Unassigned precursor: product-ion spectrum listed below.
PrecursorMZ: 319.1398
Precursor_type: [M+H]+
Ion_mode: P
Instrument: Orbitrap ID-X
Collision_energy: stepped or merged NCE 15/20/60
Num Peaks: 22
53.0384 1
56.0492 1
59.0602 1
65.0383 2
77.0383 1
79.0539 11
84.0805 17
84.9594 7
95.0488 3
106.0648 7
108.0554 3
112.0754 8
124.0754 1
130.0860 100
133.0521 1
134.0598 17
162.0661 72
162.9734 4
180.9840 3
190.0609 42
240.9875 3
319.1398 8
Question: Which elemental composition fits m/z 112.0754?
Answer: C6H10NO+
Question: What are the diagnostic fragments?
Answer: 84.0805 = tetrahydropyridinium (piperidine type)
Question: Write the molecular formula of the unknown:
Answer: C15H18N4O4
Question: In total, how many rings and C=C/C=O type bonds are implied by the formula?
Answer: 9
Question: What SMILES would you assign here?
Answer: c12cc[nH]n1c(=O)c(CC(=O)N1CCCC(C(=O)O)C1)c(C)n2
